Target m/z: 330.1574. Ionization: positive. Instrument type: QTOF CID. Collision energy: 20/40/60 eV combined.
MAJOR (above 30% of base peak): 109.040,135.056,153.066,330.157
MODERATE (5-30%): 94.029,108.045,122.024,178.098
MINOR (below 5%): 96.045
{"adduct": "[M+H]+", "precursor_ion": "C16H20N5O3+", "formula": "C16H19N5O3", "groups": "amide, pyridine, pyrrolidine, pyrazole", "smiles": "CNC(=O)c1cc(OC2CCN(C(=O)c3ccnn3C)C2)ccn1", "name": "N-methyl-4-{[1-(1-methyl-1H-pyrazole-5-carbonyl)pyrrolidin-3-yl]oxy}pyridine-2-carboxamide"}
